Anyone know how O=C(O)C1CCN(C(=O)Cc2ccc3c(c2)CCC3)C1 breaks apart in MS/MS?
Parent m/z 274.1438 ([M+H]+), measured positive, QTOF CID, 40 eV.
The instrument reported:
91.055	12
98.060	19
115.055	3
129.070	4
131.086	100
